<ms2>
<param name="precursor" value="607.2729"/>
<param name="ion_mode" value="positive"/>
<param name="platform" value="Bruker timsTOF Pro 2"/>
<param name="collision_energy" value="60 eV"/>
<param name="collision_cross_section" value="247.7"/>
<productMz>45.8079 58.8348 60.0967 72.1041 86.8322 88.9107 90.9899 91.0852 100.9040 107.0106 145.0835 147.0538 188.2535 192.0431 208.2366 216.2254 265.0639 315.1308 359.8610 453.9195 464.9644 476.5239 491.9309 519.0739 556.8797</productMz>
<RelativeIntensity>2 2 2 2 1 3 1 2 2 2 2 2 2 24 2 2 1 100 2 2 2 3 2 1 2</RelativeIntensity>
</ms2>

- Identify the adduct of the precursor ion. [2M+Na]+
- Provide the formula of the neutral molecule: C15H20N2O4
- Give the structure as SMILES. CC(C)Oc1ccc(C(=O)NC2CCCC2C(=O)O)cn1
- State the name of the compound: rac-(1R,2S)-2-[6-(propan-2-yloxy)pyridine-3-amido]cyclopentane-1-carboxylic acid
